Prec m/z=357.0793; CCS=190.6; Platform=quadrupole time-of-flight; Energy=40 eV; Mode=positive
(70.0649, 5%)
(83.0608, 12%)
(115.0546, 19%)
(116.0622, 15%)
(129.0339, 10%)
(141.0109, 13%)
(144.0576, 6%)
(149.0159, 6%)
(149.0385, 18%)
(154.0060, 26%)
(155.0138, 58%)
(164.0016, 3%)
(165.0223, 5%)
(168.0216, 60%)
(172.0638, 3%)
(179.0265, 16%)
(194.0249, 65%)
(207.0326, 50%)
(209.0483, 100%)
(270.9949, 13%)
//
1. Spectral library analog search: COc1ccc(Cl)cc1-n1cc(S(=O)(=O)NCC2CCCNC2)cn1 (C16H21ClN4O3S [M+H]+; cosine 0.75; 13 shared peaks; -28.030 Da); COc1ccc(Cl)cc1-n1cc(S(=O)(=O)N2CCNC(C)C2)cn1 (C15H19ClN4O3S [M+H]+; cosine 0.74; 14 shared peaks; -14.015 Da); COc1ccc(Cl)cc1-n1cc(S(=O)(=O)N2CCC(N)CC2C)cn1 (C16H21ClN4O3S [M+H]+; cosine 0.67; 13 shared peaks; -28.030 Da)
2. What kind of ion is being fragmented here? [M+H]+
3. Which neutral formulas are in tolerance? C14H14ClF5N2O (+1.5 ppm), C10H16ClF2N6O2P (-2.4 ppm), C14H17ClN4O3S (+2.9 ppm), C11H21Cl2F3N2OS (+4.6 ppm), C11H21ClN4O3S2 (-6.6 ppm); 142 CHNOPSFCl formulas within 10 ppm
4. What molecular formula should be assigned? C14H17ClN4O3S
5. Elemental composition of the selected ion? C14H18ClN4O3S+
6. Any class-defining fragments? 70.0649 = pyrrolinium (proline/pyrrolidine immonium)
7. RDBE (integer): 8
8. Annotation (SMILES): COc1ccc(Cl)cc1-n1cc(S(=O)(=O)N2CCC(N)C2)cn1
9. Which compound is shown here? (3R)-1-{[1-(5-chloro-2-methoxyphenyl)-1H-pyrazol-4-yl]sulfonyl}pyrrolidin-3-amine
